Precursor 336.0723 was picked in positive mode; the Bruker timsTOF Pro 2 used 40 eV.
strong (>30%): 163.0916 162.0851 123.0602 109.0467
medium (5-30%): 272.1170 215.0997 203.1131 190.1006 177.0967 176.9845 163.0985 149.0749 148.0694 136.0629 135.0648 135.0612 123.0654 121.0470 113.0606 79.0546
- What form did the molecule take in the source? [M+H]+
- what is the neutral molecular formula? C13H15F2NO5S
- SMILES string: O=C(O)CC1(NS(=O)(=O)c2cc(F)ccc2F)CCOCC1
